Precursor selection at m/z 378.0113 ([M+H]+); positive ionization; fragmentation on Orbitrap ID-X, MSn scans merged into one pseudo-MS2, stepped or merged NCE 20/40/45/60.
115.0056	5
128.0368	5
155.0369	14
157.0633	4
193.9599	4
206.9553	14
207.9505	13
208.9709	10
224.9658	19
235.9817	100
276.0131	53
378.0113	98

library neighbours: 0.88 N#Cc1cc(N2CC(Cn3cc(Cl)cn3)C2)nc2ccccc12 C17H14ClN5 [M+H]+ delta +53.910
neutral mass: 377.0043
formula: C15H13BrClN5
fragments: 276.0131 C12H11BrN3+, 235.9817 C9H7BrN3+, 208.9709 C8H6BrN2+, 206.9553 C8H4BrN2+, 157.0633 C9H7N3+, 155.0369 C7H8ClN2+, 128.0368 C8H4N2+, 115.0056 C4H4ClN2+
smiles: Clc1cnn(CC2CN(c3ncc4cc(Br)ccc4n3)C2)c1
